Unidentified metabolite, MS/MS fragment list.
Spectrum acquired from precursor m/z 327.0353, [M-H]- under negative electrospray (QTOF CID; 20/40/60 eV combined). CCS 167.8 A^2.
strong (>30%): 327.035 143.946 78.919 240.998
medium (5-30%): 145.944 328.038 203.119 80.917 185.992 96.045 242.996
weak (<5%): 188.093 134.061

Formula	C13H17BrN2O3
Smiles	CC(C)n1cc(Br)cc1C(=O)N1CCCC1C(=O)O
Name	1-[4-bromo-1-(propan-2-yl)-1H-pyrrole-2-carbonyl]pyrrolidine-2-carboxylic acid
